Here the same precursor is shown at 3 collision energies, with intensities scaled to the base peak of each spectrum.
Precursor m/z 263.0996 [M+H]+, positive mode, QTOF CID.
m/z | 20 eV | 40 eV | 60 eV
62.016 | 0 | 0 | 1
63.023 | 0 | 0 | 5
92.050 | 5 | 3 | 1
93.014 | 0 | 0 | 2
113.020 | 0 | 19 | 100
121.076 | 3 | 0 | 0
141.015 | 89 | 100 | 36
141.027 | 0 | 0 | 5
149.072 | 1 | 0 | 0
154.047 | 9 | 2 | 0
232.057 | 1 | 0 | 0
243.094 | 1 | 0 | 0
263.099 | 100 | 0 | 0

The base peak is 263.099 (C14H13F2N2O+) when the collision energy is low and 113.020 (C6H3F2+) when it is high.
1. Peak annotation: 141.015 C7H3F2O+; 113.020 C6H3F2+
2. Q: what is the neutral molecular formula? C14H12F2N2O
3. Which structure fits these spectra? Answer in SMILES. N(C)(Cc1ccccn1)C(=O)c1ccc(F)cc1F
